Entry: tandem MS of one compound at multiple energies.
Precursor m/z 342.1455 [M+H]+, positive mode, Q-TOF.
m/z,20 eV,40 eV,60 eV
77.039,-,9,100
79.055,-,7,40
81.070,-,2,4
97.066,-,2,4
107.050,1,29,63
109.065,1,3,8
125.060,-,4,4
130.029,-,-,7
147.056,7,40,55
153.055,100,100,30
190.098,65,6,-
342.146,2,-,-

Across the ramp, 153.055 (C8H9O3+) is the base peak at the low end and 77.039 (C6H5+) at the high end.
Q: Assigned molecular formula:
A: C18H19N3O4
Q: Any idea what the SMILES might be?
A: CN(Cc1nc2ccccc2c(=O)[nH]1)C(C)c1cc(C)c(C(=O)O)o1
